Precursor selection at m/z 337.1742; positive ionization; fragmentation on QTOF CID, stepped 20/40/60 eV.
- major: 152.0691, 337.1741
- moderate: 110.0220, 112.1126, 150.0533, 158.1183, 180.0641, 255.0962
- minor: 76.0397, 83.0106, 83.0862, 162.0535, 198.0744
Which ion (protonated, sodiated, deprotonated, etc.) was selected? [M+H]+. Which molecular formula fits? C15H23F3N2O3. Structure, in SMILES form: O=C(O)CN(C(=O)C1CCN(CC(F)(F)F)C1)C1CCCCC1.
